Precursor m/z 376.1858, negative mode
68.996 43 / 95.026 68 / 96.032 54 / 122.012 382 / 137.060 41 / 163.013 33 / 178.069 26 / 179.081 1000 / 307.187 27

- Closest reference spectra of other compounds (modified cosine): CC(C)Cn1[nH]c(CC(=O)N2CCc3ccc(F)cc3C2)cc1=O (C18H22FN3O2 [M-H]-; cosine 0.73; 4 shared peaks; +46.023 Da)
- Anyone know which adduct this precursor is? [M-H]-
- Formulas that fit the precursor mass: C17H26F3N3O3 (+1.2 ppm), C20H28FN3OS (-1.7 ppm), C11H27F3N7O2P (+3.9 ppm), C10H29F2N9S2 (-6.5 ppm), C13H30F3N5S2 (+9.6 ppm); 55 CHNOPSFCl formulas within 10 ppm
- Which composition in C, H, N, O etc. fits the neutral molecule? C17H26F3N3O3
- Peak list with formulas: 137.060 C8H9O2-, 122.012 C5H2N2O2-, 96.032 C4H4N2O-, 95.026 C4H3N2O-, 68.996 CF3-
- Which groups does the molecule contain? amide, alcohol, piperidine, pyrazole, trifluoromethyl
- Predicted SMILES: CC(C)Cn1[nH]c(CC(=O)N2CCC(C(C)(O)C(F)(F)F)CC2)cc1=O
- Instrument: Bruker timsTOF Pro 2
- CE: 60 eV
- CCS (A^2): 189.0
